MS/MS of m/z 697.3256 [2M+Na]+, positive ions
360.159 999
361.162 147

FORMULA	C21H23NO3
INSTRUMENT	Bruker timsTOF Pro 2
COLLISION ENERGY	20/40/60 eV combined
CCS	258.2
